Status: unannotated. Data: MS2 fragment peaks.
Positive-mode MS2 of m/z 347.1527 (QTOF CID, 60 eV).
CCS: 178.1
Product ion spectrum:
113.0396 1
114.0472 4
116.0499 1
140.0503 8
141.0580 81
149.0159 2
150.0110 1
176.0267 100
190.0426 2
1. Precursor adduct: [M+H]+
2. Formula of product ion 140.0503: C10H6N+
3. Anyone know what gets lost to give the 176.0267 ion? C9H17NO2
4. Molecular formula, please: C19H23ClN2O2
5. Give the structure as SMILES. C1(O)CCCC1C1COCCN1Cc1cc(Cl)cc2cccnc12
